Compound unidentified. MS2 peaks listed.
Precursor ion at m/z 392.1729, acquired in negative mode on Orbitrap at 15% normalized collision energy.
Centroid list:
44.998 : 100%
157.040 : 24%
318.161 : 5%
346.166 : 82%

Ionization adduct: [M+HCOO]-
What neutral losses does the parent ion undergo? CH2O2 (formic acid from the adduct) to 346.166
Q: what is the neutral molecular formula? C20H21N5O
Structure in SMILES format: CCC1c2ccccc2CCN1C(=O)Cc1ccc(-n2cnnn2)cc1
